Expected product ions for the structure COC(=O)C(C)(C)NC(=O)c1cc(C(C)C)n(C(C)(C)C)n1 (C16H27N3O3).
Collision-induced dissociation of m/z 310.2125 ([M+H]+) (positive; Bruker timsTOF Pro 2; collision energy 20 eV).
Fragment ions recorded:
m/z	RA
136.087	3
137.072	15
193.134	2
194.129	100
222.124	28
236.139	2
250.191	2
254.151	58
310.213	7
CCS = 180.8
